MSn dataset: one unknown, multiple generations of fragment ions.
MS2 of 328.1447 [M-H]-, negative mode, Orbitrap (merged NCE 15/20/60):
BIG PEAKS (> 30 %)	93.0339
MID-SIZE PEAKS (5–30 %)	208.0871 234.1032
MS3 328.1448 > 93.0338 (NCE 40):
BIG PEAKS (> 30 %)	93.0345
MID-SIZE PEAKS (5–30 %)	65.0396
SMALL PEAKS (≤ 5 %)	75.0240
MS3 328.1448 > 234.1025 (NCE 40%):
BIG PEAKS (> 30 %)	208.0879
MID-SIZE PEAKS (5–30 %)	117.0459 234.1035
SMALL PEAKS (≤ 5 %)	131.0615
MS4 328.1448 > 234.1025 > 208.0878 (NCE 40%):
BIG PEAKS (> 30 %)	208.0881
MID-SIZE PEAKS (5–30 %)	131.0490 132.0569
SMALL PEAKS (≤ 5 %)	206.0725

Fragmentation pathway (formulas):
C21H18N3O- -(C15H13N3)-> C6H5O-
C21H18N3O- -(C6H6O)-> C15H12N3- -(C2H2)-> C13H10N3-
Q: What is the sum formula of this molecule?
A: C21H19N3O
Q: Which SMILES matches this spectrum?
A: C(COc1ccccc1)n1c(Nc2ccccc2)nc2ccccc21
